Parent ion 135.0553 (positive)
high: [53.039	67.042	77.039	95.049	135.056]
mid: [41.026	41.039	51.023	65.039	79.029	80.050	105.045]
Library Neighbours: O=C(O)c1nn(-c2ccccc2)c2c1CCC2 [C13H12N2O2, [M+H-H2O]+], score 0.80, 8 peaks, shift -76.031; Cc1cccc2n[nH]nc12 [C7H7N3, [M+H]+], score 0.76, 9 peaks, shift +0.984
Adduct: [M+H-H2O]+
Neutral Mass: 152.0586
Formula: C7H8N2O2
Fragments: 105.045 C6H5N2+; 79.029 C4H3N2+; 41.039 C3H5+
Groups: carboxylic acid, pyrazole
Smiles: O=C(O)c1n[nH]c2c1CCC2
Instrument: Orbitrap ID-X
Collision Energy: NCE 45
